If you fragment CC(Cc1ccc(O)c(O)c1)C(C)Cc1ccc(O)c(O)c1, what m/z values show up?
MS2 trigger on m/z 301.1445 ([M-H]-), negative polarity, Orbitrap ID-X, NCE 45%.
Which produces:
  [108.0214,15]
  [109.0292,14]
  [122.0370,100]
  [123.0448,10]
  [135.0448,2]
  [137.0240,3]
  [273.1488,5]
  [301.1437,42]
